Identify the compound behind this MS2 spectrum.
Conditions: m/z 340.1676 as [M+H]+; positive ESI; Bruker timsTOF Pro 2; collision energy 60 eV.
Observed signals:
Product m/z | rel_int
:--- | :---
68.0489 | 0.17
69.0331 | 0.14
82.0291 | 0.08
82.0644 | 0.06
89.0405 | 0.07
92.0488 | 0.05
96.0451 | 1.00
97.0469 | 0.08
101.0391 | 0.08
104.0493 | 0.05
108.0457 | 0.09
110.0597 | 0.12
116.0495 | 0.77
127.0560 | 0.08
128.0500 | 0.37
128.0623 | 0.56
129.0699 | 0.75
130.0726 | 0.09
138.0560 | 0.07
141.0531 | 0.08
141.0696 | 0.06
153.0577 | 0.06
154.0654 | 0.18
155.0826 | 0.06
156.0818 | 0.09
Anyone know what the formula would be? C19H21N3O3. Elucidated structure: CCc1noc(C)c1C(=O)NC1(c2cccc(C#N)c2)CCOCC1.
